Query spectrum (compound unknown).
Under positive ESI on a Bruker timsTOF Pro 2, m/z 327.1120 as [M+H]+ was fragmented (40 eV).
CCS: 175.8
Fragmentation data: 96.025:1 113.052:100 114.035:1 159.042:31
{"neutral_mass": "326.1042", "precursor_ion": "C16H15F4N2O+", "fragments": "159.042 C8H6F3+", "formula": "C16H14F4N2O", "smiles": "CCC(C(=O)Nc1ccncc1F)c1cccc(C(F)(F)F)c1"}
